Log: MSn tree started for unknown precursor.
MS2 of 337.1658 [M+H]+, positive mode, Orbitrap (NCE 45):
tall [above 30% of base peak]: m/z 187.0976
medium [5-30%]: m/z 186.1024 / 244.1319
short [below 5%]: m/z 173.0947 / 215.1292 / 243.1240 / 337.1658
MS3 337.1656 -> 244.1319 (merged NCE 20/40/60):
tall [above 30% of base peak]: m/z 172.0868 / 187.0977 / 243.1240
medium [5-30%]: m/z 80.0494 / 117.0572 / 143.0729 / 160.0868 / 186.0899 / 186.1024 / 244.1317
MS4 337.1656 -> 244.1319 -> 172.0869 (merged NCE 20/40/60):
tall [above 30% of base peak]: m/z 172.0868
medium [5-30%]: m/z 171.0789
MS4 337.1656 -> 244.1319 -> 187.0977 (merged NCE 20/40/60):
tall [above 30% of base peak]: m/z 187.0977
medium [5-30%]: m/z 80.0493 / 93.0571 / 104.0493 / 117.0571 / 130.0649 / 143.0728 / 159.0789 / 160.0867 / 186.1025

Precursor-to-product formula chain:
C19H21N4O2+ -(C6H5O)-> C13H16N4O+ -(C3H6NO)-> C10H10N3+
C19H21N4O2+ -(C6H5O)-> C13H16N4O+ -(C3H5O)-> C10H11N4+
Formula	C19H20N4O2
Smiles	n1(C)nc(-c2ccncc2)cc1CNC(=O)C(C)Oc1ccccc1
